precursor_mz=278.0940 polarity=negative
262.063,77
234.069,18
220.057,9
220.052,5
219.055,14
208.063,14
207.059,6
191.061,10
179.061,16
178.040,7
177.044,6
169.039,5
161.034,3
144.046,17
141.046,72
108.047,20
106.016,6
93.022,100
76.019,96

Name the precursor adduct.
[M-H]-
How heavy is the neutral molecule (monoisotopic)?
279.1008
Possible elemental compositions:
C16H13N3O2 (+1.8 ppm), C14H18NO3P (-4.1 ppm), C12H19ClFNO3 (-8.9 ppm), C9H18FN5S2 (+9.0 ppm); 24 CHNOPSFCl formulas within 10 ppm
What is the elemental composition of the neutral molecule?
C16H13N3O2
What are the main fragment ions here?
262.063 C15H8N3O2-, 93.022 C5H3NO-, 76.019 C5H2N-
Annotation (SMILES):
COc1ccc(C(=O)Nc2cncc3ccccc23)cn1
MS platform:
Bruker timsTOF Pro 2
Collision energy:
60 eV
Collision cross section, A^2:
166.2
